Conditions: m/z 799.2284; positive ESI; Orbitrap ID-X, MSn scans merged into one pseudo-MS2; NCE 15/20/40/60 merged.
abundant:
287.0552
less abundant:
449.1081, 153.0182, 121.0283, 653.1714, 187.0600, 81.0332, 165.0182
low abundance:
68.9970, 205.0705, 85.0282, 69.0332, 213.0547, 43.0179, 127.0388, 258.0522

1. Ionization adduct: [M+H]+
2. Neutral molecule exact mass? 798.2219
3. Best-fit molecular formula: C35H42O21
4. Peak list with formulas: 449.1081 C21H21O11+, 287.0552 C15H11O6+, 153.0182 C7H5O4+
5. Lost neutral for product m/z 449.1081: C14H22O10
6. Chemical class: Flavonoids / Flavonoid glycosides
7. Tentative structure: CC(=O)OCC1OC(Oc2c(-c3ccc(O)cc3)oc3cc(OC4OC(CO)C(O)C(O)C4O)cc(O)c3c2=O)C(OC2OC(C)C(O)C(O)C2O)C(O)C1O
